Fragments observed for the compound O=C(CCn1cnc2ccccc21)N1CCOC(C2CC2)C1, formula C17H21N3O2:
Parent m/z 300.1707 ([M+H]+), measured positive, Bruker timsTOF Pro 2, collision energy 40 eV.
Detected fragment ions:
+++ over 30%: m/z 182.118 [C10H16NO2+]
++ 5 to 30%: m/z 67.054 [C5H7+], 70.029 [C3H4NO+], 86.060 [C4H8NO+], 98.060 [C5H8NO+], 112.076 [C6H10NO+], 154.087 [C8H12NO2+], 154.123 [C9H16NO+]
+ up to 5%: m/z 72.044 [C3H6NO+], 110.097 [C7H12N+], 126.092 [C7H12NO+], 128.107 [C7H14NO+]
Collision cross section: 176.0
